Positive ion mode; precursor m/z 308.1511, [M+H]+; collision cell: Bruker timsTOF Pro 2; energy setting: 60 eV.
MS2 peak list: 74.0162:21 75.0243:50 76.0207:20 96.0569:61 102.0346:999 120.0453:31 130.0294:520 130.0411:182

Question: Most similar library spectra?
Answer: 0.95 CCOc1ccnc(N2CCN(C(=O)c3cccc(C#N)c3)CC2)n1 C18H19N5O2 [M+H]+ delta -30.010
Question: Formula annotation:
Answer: C17H17N5O
Question: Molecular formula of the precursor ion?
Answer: C17H18N5O+
Question: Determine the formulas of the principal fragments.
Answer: 130.0411 C7H4N3+; 130.0294 C8H4NO+; 120.0453 C7H6NO+; 102.0346 C7H4N+; 96.0569 C4H6N3+; 75.0243 C6H3+
Question: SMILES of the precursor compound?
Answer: N#Cc1cccc(C(=O)N2CCC(Nc3cccnn3)CC2)c1
